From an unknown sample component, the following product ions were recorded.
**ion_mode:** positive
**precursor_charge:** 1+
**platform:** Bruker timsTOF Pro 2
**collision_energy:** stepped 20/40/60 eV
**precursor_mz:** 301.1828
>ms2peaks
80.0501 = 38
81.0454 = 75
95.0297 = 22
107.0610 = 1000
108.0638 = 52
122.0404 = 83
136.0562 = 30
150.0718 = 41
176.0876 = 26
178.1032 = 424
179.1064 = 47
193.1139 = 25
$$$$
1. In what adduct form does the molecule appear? [M+H]+
2. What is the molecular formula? C17H21FN4
3. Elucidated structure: C=Cn1cc(CNC2CCCN(c3ccccc3F)C2)cn1
